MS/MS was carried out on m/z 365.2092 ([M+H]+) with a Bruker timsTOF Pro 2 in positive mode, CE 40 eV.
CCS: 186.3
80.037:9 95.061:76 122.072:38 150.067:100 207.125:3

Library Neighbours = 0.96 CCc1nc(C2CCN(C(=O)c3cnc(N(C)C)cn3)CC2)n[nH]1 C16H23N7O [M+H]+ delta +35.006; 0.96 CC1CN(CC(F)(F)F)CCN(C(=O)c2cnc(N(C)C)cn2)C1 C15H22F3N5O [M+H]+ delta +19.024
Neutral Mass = 364.2012
Candidate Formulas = C20H24N6O (+2.1 ppm), C19H29ClN4O (-2.9 ppm), C22H30F2S (-4.7 ppm), C16H30ClFN4O2 (-6.1 ppm), C17H30F2N2O2S (+6.4 ppm); 42 CHNOPSFCl formulas within 10 ppm
Formula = C20H24N6O
Smiles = CN(C)c1cnc(C(=O)N2CCCN(Cc3ccc(C#N)cc3)CC2)cn1
